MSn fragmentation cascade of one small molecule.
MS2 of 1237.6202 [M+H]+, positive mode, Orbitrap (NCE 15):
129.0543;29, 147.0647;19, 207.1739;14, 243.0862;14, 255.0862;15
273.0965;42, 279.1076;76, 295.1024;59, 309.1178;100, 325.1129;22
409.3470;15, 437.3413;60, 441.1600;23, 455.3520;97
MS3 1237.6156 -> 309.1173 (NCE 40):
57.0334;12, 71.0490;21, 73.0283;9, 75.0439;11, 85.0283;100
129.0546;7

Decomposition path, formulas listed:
C59H97O27+ -(C47H76O18)-> C12H21O9+
Question: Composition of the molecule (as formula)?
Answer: C59H96O27
Question: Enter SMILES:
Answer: CC1OC(OCC2OC(OCC3OC(OC(=O)C45CCC(C)(C)CC4C4=CCC6C7(C)CCC(OC8OCC(O)C(O)C8OC8OC(CO)C(O)C(O)C8O)C(C)(CO)C7CCC6(C)C4(C)CC5)C(O)C(O)C3O)C(O)C(O)C2O)C(O)C(O)C1O
Question: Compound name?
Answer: Cauloside F
Question: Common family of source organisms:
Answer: Ranunculaceae
